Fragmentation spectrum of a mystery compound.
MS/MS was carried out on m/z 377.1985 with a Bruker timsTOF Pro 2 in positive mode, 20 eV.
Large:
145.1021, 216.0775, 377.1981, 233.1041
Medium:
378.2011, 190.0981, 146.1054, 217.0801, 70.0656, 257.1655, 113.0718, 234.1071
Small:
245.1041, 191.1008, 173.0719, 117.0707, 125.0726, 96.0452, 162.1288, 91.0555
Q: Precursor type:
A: [M+H]+
Q: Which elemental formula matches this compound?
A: C22H24N4O2
Q: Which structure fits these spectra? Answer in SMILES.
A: c1nc(OC2CCN(C(=O)NCC3(Cc4ccccc4)CC3)C2)ccc1C#N
